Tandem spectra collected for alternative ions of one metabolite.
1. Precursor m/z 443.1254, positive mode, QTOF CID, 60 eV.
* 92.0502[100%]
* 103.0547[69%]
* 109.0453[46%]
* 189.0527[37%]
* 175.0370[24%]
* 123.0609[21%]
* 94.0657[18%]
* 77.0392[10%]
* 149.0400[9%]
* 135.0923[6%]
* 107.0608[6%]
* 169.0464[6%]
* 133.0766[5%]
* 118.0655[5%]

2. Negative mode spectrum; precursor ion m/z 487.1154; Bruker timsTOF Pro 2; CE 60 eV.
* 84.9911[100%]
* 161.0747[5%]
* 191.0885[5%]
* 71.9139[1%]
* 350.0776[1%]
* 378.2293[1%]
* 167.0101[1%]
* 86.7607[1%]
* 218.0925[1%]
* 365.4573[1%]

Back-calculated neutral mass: 442.1181 from 443.1254 as [M+H]+, 442.1172 from 487.1154 as [M+HCOO]-.
Question: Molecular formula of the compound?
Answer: C20H21F3N2O4S
Question: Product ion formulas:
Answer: from the [M+H]+ precursor, 189.0527 C9H8F3O+, 175.0370 C8H6F3O+, 149.0400 C9H6FO+, 103.0547 C8H7+, 94.0657 C6H8N+
Question: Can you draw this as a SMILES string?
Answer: S1(=O)(=O)CCC(N(Cc2cccnc2)C(=O)CCc2ccccc2OC(F)(F)F)C1
